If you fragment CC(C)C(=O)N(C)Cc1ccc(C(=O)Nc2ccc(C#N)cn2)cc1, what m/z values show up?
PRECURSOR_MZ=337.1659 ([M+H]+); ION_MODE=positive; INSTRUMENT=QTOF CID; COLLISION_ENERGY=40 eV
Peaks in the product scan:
30-100% at m/z 148.0760 [C9H10NO+], 218.1181 [C13H16NO2+].
5-30% at m/z 91.0544 [C7H7+], 105.0337 [C7H5O+], 118.0414 [C6H4N3+], 119.0733 [C8H9N+], 120.0810 [C8H10N+], 133.0523, 190.1223 [C12H16NO+], 208.0879 [C13H10N3+], 236.0823 [C14H10N3O+].
0-5% at m/z 89.0388 [C7H5+].
CCS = 195.9
